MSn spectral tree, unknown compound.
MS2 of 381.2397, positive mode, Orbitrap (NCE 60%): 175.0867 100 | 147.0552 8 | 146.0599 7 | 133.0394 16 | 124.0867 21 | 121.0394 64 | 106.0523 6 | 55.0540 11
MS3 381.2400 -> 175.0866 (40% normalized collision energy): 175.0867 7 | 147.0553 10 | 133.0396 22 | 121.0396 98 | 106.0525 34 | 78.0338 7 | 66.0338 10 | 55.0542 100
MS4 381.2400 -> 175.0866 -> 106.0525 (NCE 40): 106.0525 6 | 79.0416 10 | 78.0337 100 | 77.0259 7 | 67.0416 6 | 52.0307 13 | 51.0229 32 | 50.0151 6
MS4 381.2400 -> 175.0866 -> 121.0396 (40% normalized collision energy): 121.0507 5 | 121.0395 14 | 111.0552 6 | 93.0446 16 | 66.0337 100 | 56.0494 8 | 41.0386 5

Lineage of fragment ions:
C21H29N6O+ -(C11H18N4)-> C10H11N2O+ -(C4H5O)-> C6H6N2+
C21H29N6O+ -(C11H18N4)-> C10H11N2O+ -(C4H6)-> C6H5N2O+
1. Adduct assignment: [M+H]+
2. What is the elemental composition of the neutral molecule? C21H28N6O
3. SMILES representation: C1CCCn2c1nnc2C1CCCCN1C(=O)c1ccc(NCC2CC2)nc1
